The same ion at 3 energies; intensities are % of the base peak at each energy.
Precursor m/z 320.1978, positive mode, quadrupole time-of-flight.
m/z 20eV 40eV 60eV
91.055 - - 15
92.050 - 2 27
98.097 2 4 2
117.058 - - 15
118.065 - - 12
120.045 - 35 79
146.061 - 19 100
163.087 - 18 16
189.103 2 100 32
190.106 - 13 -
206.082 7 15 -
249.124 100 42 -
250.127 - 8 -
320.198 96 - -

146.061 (C9H8NO+) becomes the base peak at high energy, while 249.124 (C13H17N2O3+) holds that role at low energy.
How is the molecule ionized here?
[M+H]+
Main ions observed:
249.124 C13H17N2O3+, 206.082 C11H12NO3+, 189.103 C11H13N2O+, 163.087 C9H11N2O+, 146.061 C9H8NO+, 120.045 C7H6NO+, 118.065 C8H8N+, 117.058 C8H7N+
Formula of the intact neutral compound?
C17H25N3O3
Annotated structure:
O=C(Nc1ccc(C(=O)NCCN2CCCC2)cc1)C(C)OC
